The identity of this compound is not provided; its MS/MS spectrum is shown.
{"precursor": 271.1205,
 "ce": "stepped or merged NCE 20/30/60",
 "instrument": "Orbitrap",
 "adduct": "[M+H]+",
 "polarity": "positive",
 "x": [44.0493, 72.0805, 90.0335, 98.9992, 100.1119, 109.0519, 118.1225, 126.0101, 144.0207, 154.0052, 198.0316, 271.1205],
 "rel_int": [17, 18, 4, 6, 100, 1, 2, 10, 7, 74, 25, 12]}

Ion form [M+H]+; neutral M computed as 271.1205 - 1.0073 = 270.1132.
Elemental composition C13H19ClN2O2 (-1.0 ppm, RDBE 5), picked from 11 formulas within 5 ppm.
Main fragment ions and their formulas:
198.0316 C9H9ClNO2+, loss of diethylamine (C4H11N)
154.0052 C7H5ClNO+, loss of C6H15NO
144.0207 C6H7ClNO+, loss of C7H13NO
126.0101 C6H5ClN+, loss of C7H15NO2
100.1119 C6H14N+, loss of C7H6ClNO2
90.0335 C6H4N+, loss of C7H16ClNO2
72.0805 C4H10N+, loss of C9H10ClNO2
44.0493 C2H6N+, loss of C11H14ClNO2
Fragment-to-structure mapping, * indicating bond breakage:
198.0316 *CCOC(=O)c1ccc(N)cc1Cl
154.0052 *C(=O)c1ccc(N)cc1Cl
126.0101 *c1ccc(N)cc1Cl
100.1119 *CCN(CC)CC
Class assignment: Benzenoids > Benzene and substituted derivatives > Benzoic acids and derivatives
Name: Chloroprocaine; Formula: C13H19ClN2O2; SMILES: CCN(CC)CCOC(=O)c1ccc(N)cc1Cl
